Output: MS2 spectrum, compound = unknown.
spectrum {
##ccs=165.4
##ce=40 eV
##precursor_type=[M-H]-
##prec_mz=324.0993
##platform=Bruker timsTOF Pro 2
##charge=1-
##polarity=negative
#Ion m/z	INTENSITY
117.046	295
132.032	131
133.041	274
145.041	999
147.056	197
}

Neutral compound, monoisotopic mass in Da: 325.1063
What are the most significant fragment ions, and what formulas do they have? 145.041 C8H5N2O-, 133.041 C7H5N2O-, 117.046 C7H5N2-
Determine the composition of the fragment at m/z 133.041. C7H5N2O-
Which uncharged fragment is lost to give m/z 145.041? C9H9NO3
What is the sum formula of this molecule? C17H15N3O4
double_bond_equivalents: 12
Annotation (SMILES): O=C(Cn1c(=O)[nH]c2ccccc21)NCc1ccc(C(=O)O)cc1
